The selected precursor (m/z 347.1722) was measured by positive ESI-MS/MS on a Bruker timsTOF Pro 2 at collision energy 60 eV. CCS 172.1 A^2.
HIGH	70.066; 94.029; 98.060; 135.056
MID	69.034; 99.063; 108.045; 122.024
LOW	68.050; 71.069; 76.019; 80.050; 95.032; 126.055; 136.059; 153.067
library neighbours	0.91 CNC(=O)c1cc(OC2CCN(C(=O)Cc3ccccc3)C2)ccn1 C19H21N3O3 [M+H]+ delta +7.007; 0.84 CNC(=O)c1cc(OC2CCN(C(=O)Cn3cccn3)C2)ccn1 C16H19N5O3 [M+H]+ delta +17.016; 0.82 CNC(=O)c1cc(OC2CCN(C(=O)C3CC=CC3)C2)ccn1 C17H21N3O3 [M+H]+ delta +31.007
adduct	[M+H]+
formula	C17H22N4O4
fragments	98.060 C5H8NO+, 94.029 C5H4NO+, 70.066 C4H8N+
diagnostic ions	70.066 = pyrrolinium (proline/pyrrolidine immonium)
groups	amide; lactam; pyridine; pyrrolidine
smiles	O=C(CN1CCCC1=O)N1CCC(Oc2ccnc(C(=O)NC)c2)C1
